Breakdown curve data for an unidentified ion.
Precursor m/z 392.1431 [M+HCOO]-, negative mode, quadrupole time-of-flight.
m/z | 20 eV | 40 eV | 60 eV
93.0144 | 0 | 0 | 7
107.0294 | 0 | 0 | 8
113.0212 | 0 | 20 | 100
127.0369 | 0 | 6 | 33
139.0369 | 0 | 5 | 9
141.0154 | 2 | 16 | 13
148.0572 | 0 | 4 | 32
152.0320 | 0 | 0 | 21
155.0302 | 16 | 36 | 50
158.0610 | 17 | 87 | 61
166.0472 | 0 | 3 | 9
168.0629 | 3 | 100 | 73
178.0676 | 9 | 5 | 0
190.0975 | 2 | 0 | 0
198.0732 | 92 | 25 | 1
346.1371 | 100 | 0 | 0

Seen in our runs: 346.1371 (C18H18F2N3O2-) tops the low-energy scan, 113.0212 (C6H3F2-) tops the high-energy scan.
Q: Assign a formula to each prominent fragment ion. 346.1371 C18H18F2N3O2-, 198.0732 C10H10F2NO-, 168.0629 C9H8F2N-, 158.0610 C10H8NO-, 152.0320 C8H4F2N-, 148.0572 C9H7FN-, 141.0154 C7H3F2O-, 127.0369 C7H5F2-. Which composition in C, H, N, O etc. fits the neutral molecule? C18H19F2N3O2. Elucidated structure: O1CCN(C(=O)NCc2ccc(C)nc2)CC1c1ccc(F)c(F)c1.
